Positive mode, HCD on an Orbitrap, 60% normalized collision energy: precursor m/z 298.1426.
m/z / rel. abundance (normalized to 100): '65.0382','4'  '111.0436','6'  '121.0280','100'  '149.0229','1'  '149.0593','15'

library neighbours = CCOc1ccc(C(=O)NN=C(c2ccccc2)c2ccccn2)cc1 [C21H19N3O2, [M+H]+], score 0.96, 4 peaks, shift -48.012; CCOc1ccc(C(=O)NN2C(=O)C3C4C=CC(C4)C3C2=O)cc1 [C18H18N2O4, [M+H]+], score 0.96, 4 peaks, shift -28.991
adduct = [M+H-H2O]+
neutral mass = 315.1471
formula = C18H21NO4
fragments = 149.0593 C9H9O2+; 121.0280 C7H5O2+; 111.0436 C6H7O2+
rdbe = 9
groups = amide; alcohol; benzene ring; furan
smiles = CCOc1ccc(C(=O)NCC(O)(c2ccco2)C2CC2)cc1
